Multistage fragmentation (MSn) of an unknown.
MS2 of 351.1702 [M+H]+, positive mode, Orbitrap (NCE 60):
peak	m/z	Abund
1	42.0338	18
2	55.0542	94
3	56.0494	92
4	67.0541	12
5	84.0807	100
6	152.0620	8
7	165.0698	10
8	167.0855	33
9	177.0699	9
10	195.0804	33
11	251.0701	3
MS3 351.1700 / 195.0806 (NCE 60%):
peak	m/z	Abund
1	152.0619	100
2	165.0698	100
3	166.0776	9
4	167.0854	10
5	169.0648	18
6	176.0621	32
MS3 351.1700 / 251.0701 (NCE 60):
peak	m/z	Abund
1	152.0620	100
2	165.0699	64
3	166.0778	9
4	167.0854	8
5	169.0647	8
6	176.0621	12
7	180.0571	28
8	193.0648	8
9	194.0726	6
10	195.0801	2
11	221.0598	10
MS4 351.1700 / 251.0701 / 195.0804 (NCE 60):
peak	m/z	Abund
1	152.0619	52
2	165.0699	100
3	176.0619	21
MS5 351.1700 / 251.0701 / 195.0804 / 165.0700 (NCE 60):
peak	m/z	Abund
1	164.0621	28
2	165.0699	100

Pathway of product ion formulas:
C21H23N2O3+, minus C7H12N2O2 gives C14H11O+
C21H23N2O3+, minus C5H12N2 gives C16H11O3+, minus C2O2 gives C14H11O+, minus CH2O gives C13H9+
Which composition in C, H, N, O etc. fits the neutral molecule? C21H22N2O3
Top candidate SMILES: N1CCC(NC(=O)c2cc3cccc(-c4ccccc4OC)c3o2)CC1
